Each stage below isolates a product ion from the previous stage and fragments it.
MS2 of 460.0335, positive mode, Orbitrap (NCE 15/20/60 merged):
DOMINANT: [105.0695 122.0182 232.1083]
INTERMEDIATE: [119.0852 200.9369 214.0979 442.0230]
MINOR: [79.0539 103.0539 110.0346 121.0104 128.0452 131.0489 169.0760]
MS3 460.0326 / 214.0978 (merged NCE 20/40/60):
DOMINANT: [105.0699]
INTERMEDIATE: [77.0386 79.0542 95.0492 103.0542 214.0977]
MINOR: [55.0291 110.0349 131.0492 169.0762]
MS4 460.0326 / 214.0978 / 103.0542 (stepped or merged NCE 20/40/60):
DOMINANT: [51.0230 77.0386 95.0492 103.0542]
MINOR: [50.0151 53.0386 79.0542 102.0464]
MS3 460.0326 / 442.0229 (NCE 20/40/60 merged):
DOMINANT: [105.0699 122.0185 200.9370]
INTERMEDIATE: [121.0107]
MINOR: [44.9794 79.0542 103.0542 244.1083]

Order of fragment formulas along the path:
C20H19BrN3O3S+, minus C8H7BrO2S gives C12H12N3O+, minus C4H5N3O gives C8H7+
C20H19BrN3O3S+, minus H2O gives C20H17BrN3O2S+
What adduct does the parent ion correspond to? [M+H]+
Empirical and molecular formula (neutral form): C20H18BrN3O3S
What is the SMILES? O=C(CSc1ccc(Br)cc1)Nc1cn(CCc2ccccc2)nc1C(=O)O
